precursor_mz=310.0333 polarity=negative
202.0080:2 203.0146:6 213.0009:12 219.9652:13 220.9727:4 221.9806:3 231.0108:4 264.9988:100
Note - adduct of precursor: [M]-. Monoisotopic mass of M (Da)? 310.0334. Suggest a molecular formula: C14H14O4S2. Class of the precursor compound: Naphthoquinones. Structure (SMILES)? O=C1C(SCCO)=C(SCCO)C(=O)c2ccccc21. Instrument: Orbitrap ID-X. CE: 30% (normalized).
